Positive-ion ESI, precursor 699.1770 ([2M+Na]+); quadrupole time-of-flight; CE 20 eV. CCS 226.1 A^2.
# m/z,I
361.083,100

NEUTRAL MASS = 338.0936
FORMULA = C15H18N2O5S
